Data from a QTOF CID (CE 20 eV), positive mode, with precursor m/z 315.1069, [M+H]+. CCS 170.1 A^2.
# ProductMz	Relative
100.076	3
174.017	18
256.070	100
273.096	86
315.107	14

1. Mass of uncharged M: 314.0991
2. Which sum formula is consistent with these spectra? C13H13F3N4O2
3. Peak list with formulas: 273.096 C11H12F3N4O+; 256.070 C11H9F3N3O+; 100.076 C5H10NO+
4. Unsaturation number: 8
5. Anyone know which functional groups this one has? amide, pyridine, trifluoromethyl
6. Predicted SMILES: CC(=O)NC(C)(C)c1noc(-c2ccc(C(F)(F)F)nc2)n1
